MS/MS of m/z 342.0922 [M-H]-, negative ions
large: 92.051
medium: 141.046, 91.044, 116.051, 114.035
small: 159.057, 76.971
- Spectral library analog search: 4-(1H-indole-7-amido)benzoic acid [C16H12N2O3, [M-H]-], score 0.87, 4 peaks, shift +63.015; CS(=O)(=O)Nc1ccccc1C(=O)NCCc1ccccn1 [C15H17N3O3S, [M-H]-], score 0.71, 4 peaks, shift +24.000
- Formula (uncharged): C17H17N3O3S
- SMILES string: O=C(NCCS(=O)(=O)Nc1ccccc1)c1cccc2cc[nH]c12
- Instrument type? Bruker timsTOF Pro 2
- CE: 60 eV
- Collision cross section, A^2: 176.4
